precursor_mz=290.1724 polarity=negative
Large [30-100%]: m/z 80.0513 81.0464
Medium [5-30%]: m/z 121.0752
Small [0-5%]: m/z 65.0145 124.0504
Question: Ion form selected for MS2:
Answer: [M-H]-
Question: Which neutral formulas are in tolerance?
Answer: C12H25N3O5 (+0.9 ppm), C13H21N7O (-3.7 ppm), C15H24F3NO (-4.5 ppm); 12 CHNOPSFCl formulas within 10 ppm
Question: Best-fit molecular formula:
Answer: C13H21N7O
Question: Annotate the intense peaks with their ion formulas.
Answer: 121.0752 C7H9N2-, 81.0464 C4H5N2-
Question: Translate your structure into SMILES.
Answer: Cc1cc(C(=O)NCC(C)c2nnn[nH]2)nn1C(C)(C)C
Question: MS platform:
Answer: Bruker timsTOF Pro 2
Question: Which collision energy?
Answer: 60 eV
Question: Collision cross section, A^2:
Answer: 179.0
